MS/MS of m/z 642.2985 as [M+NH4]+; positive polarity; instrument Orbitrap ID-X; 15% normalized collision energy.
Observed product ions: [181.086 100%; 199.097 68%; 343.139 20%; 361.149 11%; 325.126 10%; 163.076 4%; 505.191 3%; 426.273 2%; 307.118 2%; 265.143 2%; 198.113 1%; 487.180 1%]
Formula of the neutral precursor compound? C27H44O16. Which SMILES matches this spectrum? CC(C)CC(=O)OC1OC=C(COC2OC(COC3OC(CO)C(O)C(O)C3O)C(O)C(O)C2O)C2CC(O)C(CO)C12. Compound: Kanokoside D.
